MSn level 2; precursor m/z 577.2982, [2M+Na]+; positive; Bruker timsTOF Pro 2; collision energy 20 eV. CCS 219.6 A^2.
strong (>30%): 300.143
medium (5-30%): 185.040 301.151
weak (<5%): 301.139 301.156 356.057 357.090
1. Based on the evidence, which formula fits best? C13H19N5O2
2. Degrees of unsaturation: 7
